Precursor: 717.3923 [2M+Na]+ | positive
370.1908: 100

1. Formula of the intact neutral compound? C19H26FN3O2
2. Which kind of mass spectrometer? Bruker timsTOF Pro 2
3. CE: 20 eV
4. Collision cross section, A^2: 261.3
